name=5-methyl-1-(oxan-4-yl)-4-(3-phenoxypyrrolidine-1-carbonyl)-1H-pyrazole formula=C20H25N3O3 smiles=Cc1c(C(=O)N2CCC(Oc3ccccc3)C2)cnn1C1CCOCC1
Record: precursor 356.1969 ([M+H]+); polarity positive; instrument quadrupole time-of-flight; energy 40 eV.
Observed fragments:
high (over 30%)	109.0399 [C5H5N2O+] / 193.0968 [C10H13N2O2+]
mid (5 to 30%)	77.0393 [C6H5+] / 124.0714
low (up to 5%)	91.0544 [C7H7+] / 131.0880 / 136.0767 [C8H10NO+] / 162.1005
Collision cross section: 191.6
